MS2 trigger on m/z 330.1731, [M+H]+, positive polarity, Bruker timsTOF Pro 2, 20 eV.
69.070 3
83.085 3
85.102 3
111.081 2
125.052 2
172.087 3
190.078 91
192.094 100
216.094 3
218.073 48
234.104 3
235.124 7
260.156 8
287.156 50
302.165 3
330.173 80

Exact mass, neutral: 329.1652. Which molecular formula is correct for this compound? C17H20FN5O. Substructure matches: amide, benzene ring, aryl fluoride. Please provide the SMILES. CC(CC(=O)Nc1cc(-n2nnnc2C2CC2)ccc1F)C1CC1. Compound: 3-cyclopropyl-N-[5-(5-cyclopropyl-1H-1,2,3,4-tetrazol-1-yl)-2-fluorophenyl]butanamide.
